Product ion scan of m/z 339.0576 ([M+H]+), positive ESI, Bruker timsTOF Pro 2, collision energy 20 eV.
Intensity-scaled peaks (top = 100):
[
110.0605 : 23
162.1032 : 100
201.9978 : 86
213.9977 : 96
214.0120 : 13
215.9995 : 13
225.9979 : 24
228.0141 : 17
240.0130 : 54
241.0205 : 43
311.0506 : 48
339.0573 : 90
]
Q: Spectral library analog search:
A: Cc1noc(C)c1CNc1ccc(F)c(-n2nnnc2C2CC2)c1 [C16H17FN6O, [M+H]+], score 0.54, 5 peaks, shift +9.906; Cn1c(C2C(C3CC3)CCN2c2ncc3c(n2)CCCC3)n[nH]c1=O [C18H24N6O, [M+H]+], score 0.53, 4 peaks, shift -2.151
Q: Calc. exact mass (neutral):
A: 338.0491
Q: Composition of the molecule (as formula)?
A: C12H15BrN6O
Q: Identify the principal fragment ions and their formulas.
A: 240.0130 C9H11BrN3+, 228.0141 C8H11BrN3+, 225.9979 C8H9BrN3+, 213.9977 C7H9BrN3+, 201.9978 C6H9BrN3+, 162.1032 C9H12N3+
Q: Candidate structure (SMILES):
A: n1(C2CN(c3nc(C)nc(C)c3Br)C2)cc(CO)nn1
